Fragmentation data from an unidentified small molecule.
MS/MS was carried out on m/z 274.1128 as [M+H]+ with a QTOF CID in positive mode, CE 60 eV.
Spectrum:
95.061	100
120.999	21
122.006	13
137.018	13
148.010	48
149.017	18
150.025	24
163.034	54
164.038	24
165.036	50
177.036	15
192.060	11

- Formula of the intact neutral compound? C13H15N5S
- Enter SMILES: CCc1cc2c(NCCc3cc[nH]n3)ncnc2s1
- Chemical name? 6-ethyl-N-[2-(1H-pyrazol-3-yl)ethyl]thieno[2,3-d]pyrimidin-4-amine
